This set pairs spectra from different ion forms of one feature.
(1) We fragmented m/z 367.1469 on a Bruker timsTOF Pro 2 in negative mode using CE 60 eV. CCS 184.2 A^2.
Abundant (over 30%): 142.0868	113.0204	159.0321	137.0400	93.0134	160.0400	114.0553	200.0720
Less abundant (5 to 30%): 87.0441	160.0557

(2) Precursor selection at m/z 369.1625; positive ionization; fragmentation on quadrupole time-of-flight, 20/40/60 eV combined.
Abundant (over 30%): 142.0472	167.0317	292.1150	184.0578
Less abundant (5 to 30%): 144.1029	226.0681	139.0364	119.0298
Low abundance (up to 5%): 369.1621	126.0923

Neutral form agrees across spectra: 368.1542 from 367.1469 as [M-H]-; 368.1552 from 369.1625 as [M+H]+.
formula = C18H22F2N2O4
fragments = from the [M+H]+ precursor, 292.1150 C16H16F2NO2+; 184.0578 C9H8F2NO+; 167.0317 C9H5F2O+; 144.1029 C7H14NO2+; 142.0472 C7H6F2N+
smiles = CC(=O)NC(CC(=O)N(CC(C)C(=O)O)C1CC1)c1c(F)cccc1F
